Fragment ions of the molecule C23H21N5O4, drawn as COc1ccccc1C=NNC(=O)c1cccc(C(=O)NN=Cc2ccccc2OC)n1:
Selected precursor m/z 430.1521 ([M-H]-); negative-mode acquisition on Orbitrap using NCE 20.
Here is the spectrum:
big peaks (30-100%)	117.045 [C7H5N2-], 430.152 [C23H20N5O4-]
mid-size peaks (5-30%)	118.029 [C7H4NO-], 135.056 [C7H7N2O-], 178.061 [C8H8N3O2-], 185.033, 192.077, 195.055, 220.051 [C13H6N3O-], 222.066 [C13H8N3O-], 254.092 [C14H12N3O2-], 266.057 [C14H8N3O3-], 280.072 [C15H10N3O3-], 297.098 [C15H13N4O3-], 311.114, 312.099, 366.100, 398.125 [C22H16N5O3-]
small peaks (0-5%)	41.998 [CNO-]
